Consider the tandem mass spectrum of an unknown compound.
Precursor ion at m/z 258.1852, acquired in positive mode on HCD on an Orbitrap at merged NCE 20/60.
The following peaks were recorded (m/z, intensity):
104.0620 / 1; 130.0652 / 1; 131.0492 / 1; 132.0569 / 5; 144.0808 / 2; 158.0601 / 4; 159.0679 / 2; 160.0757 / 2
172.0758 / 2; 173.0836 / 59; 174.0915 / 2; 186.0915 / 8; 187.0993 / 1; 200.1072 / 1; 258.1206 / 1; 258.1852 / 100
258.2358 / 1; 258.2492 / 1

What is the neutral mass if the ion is [M+H]+? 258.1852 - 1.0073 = 257.1779 Da.
5 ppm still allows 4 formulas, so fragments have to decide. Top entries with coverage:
C17H23NO -0.2 ppm, 100%
C7H21F2N7O +1.4 ppm, 9%
C14H24FNO2 -4.6 ppm, 0%
C12H23F4N +4.9 ppm, 0%
The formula C17H23NO best accounts for the observed fragments, at -0.2 ppm and RDBE 7.
Observed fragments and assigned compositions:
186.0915 C12H12NO+, loss of C5H12
173.0836 C11H11NO+, loss of C6H13
158.0601 C10H8NO+, loss of C7H16
Explained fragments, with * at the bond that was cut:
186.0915 *CCc1cc(=O)c2ccccc2n1C
173.0836 *Cc1cc(=O)c2ccccc2n1C
158.0601 *c1cc(=O)c2ccccc2n1C
It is Schinifoline, C17H23NO; SMILES string CCCCCCCc1cc(=O)c2ccccc2n1C.
